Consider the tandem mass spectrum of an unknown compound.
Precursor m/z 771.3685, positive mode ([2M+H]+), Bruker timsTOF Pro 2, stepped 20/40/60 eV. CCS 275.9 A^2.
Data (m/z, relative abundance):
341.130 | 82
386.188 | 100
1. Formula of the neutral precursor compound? C21H24FN3O3
2. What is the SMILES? CCNC(=O)c1ccc(C)c(NC(=O)c2cc(F)cc(N3CCOCC3)c2)c1
